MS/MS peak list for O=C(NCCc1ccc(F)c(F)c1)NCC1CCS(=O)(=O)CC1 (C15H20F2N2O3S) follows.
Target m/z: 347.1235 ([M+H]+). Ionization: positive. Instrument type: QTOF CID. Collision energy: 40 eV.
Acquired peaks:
large: m/z 81.070 [C6H9+] / 141.052 [C8H7F2+] / 147.048 [C6H11O2S+]
medium: m/z 79.054 [C6H7+] / 149.045 / 164.075 [C6H14NO2S+]
small: m/z 83.086 [C6H11+] / 101.039 [C8H5+] / 121.045 [C8H6F+] / 158.079 [C8H10F2N+]
CCS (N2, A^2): 172.0
